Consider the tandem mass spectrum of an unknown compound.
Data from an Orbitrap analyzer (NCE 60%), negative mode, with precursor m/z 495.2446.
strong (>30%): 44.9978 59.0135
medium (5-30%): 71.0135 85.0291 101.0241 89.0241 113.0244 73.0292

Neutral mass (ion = [M+HCOO]-): 495.2446 - 44.9982 = 450.2464 Da.
Mass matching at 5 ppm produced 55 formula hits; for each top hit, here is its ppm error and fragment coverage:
C21H38O10 -0.2 ppm, 100%
C27H40Cl2O +1.7 ppm, 100%
C22H42O5S2 -2.2 ppm, 100%
C18H30N10O4 +2.8 ppm, 100%
Equal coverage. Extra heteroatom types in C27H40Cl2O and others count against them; C21H38O10 stands (-0.2 ppm, RDBE 3).
Which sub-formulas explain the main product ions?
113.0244 C5H5O3-, loss of C17H34O9; hexuronic-acid or hexose ring fragment
101.0241 C4H5O3-, loss of C18H34O9
89.0241 C3H5O3-, loss of C19H34O9
85.0291 C4H5O2-, loss of C18H34O10
73.0292 C3H5O2-, loss of C19H34O10
71.0135 C3H3O2-, loss of C19H36O10
59.0135 C2H3O2-, loss of C20H36O10; acetate or sugar cross-ring ion
44.9978 CHO2-, loss of C21H38O10
Putative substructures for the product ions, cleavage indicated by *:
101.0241 *C(O)C(O)C(*)CO
Chemical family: Terpene glycosides
Where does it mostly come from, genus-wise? Atractylodes
Everything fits Atractyloside B, C21H38O10, SMILES CC(C)(OC1OC(CO)C(O)C(O)C1O)C1CCC(O)(CO)C2CC(O)C(C)(O)C2C1.
